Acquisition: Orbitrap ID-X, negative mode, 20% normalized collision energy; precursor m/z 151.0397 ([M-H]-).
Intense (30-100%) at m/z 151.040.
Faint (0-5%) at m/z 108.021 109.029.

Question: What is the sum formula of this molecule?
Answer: C8H8O3
Question: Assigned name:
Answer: 3',4'-Dihydroxyacetophenone
Question: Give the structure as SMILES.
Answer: CC(=O)c1ccc(O)c(O)c1
